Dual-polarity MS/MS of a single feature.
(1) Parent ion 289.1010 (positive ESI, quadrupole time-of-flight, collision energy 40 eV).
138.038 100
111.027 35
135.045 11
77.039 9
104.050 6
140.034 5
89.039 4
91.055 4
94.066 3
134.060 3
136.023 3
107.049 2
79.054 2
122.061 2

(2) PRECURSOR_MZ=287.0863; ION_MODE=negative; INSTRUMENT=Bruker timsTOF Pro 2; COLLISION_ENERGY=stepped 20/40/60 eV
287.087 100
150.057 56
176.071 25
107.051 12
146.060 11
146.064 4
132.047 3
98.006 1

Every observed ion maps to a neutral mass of 288.0937 from 289.1010 as [M+H]+; 288.0936 from 287.0863 as [M-H]-.
Q: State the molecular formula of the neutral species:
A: C15H16N2O2S
Q: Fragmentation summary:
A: from the [M-H]- precursor, 176.071 C10H10NO2-; 150.057 C8H8NO2-; 146.060 C9H8NO-; 107.051 C7H7O-
Q: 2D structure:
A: O=C(NC1CCc2ncsc2C1)c1cccc(CO)c1
